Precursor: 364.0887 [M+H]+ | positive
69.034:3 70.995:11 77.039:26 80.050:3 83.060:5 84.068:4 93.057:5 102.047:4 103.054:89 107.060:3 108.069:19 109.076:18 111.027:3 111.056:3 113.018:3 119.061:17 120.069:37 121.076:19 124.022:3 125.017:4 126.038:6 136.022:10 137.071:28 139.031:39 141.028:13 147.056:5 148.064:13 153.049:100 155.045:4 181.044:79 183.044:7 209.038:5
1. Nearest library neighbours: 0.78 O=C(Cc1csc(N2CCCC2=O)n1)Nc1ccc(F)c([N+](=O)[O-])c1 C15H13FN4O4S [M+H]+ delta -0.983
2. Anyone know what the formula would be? C17H18ClN3O2S
3. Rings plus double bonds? 10
4. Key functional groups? amide; lactam; benzene ring; thiazole; aryl chloride
5. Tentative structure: O=C(Cc1csc(N2CCCC2=O)n1)NCCc1ccc(Cl)cc1
6. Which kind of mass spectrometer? Bruker timsTOF Pro 2
7. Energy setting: 60 eV
8. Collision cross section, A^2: 170.2
